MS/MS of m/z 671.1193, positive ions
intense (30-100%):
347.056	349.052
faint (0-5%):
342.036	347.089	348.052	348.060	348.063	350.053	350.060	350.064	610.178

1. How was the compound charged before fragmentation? [2M+Na]+
2. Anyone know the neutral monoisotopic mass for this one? 324.0653
3. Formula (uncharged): C13H13ClF4N2O
4. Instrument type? Bruker timsTOF Pro 2
5. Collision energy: 20/40/60 eV combined
6. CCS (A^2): 224.4
